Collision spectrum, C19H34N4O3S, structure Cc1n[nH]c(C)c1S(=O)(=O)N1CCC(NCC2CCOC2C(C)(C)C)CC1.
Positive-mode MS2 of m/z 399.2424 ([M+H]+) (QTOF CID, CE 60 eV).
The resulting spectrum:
Ion m/z: 70.0655 82.0653 84.0808 95.0605 111.0558 159.0229 161.0196
I: 5.0 4.2 9.4 2.7 6.2 100.0 5.9
CCS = 195.8
